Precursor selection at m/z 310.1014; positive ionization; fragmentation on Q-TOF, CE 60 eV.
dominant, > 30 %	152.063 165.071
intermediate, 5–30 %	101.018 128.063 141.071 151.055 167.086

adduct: [M+H]+
precursor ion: C17H16N3OS+
formula: C17H15N3OS
groups: amide; benzene ring
smiles: Cc1nnsc1C(=O)NC(c1ccccc1)c1ccccc1
